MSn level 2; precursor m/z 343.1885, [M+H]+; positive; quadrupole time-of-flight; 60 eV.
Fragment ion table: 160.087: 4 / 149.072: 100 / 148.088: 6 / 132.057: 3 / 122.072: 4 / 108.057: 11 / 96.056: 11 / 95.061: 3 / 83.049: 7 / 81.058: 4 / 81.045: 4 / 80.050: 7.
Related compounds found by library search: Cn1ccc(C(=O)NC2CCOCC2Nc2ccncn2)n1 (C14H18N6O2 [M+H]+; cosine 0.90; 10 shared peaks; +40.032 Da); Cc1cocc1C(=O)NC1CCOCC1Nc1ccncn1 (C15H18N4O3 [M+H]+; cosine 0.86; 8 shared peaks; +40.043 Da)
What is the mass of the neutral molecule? 342.1804
Which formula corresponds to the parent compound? C17H22N6O2
Which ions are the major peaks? 149.072 C8H9N2O+; 108.057 C5H6N3+; 96.056 C4H6N3+; 83.049 C5H7O+; 80.050 C5H6N+
Connectivity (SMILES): Cn1nc(C(=O)NC2CCOCC2Nc2ccncn2)cc1C1CC1
